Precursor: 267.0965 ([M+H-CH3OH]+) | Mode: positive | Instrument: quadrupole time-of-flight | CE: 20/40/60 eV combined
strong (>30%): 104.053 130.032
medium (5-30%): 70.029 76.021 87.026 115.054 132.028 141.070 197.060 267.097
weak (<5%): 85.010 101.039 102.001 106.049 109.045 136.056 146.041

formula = C14H19FN2O2S
groups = methoxy; urea; thioether; benzene ring; aryl fluoride
name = N-[2-(4-fluorophenyl)-2-methoxyethyl]thiomorpholine-4-carboxamide
smiles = COC(CNC(=O)N1CCSCC1)c1ccc(F)cc1
